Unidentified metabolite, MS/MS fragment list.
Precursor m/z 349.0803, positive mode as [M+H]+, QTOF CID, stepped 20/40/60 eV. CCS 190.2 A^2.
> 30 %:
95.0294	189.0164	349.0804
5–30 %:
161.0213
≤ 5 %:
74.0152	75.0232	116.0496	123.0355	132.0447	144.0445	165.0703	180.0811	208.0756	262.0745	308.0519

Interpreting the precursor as [M+H]+ gives M = 349.0803 - 1.0073, i.e. 348.0730 Da.
Accurate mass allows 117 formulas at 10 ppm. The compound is C17H11F3N2O3 (+2.4 ppm, 12 rings plus double bonds).
Sub-formulas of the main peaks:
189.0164 C8H4F3O2+, loss of C9H8N2O
161.0213 C7H4F3O+, loss of C10H8N2O2
75.0232 C6H3+, loss of C11H9F3N2O3
Fragment-to-structure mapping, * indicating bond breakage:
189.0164 *C(=O)c1ccc(OC(F)(F)F)cc1
161.0213 *c1ccc(OC(F)(F)F)cc1
Note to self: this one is c1cc(OC(F)(F)F)ccc1C(=O)Nc1cccc(-c2cnco2)c1, C17H11F3N2O3.
